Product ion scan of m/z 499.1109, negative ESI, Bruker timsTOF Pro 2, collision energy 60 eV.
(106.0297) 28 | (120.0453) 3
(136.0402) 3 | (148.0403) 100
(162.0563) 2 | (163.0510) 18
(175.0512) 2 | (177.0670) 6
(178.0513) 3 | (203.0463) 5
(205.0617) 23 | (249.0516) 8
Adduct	[2M-H]-
Neutral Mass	250.0590
Formula	C11H10N2O5
Fragments	249.0516 C11H9N2O5-; 205.0617 C10H9N2O3-; 203.0463 C10H7N2O3-; 177.0670 C9H9N2O2-; 163.0510 C8H7N2O2-; 148.0403 C8H6NO2-; 120.0453 C7H6NO-; 106.0297 C6H4NO-
Groups	carboxylic acid, amide, lactam, benzene ring
Smiles	O=C(O)CNC(=O)c1ccc2c(c1)NC(=O)CO2
Name	2-[(3-oxo-3,4-dihydro-2H-1,4-benzoxazin-6-yl)formamido]acetic acid
